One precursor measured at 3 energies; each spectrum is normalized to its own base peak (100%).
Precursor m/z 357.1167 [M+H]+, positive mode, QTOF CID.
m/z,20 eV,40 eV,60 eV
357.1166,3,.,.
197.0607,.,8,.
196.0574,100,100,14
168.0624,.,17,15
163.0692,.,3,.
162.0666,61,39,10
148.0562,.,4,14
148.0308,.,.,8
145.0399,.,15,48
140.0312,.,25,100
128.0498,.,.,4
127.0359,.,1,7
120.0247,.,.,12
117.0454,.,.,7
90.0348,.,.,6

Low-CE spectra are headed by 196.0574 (C10H8F2NO+); high-CE spectra are headed by 140.0312 (C7H4F2N+).
Fragment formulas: 196.0574 C10H8F2NO+; 168.0624 C9H8F2N+; 162.0666 C8H8N3O+; 148.0562 C9H7FN+; 145.0399 C8H5N2O+; 140.0312 C7H4F2N+; 120.0247 C7H3FN+. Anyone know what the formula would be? C18H14F2N4O2. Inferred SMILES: O=C1CC(Nc2nc3ccccc3c(=O)[nH]2)CN1c1c(F)cccc1F.
